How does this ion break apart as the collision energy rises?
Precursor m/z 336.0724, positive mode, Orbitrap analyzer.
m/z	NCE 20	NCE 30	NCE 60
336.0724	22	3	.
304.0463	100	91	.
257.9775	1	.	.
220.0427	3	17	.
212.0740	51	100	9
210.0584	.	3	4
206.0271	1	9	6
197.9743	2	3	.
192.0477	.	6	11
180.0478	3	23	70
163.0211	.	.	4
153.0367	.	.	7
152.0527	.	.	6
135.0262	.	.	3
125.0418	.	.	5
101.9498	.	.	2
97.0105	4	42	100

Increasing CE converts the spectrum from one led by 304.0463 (C15H14NO2S2+) to one led by 97.0105 (C5H5S+).
ADDUCT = [M+H]+
FRAGMENTS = 304.0463 C15H14NO2S2+; 220.0427 C11H10NO2S+; 212.0740 C10H14NO2S+; 192.0477 C10H10NOS+; 180.0478 C9H10NOS+; 97.0105 C5H5S+
FORMULA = C16H17NO3S2
SMILES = COC(=O)c1c(NC(=O)Cc2cccs2)sc2c1CCCC2
